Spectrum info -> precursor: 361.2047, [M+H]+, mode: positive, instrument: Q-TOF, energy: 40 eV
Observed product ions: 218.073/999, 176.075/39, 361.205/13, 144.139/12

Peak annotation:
218.073 C11H9FN3O+, 176.075 C10H9FN2+
What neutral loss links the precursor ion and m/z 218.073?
C8H17NO
Elemental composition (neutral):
C19H25FN4O2
Rings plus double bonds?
9
Report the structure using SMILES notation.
CCCC1(CO)CCN(C(=O)NCc2ccc(-n3ccnc3)c(F)c2)C1
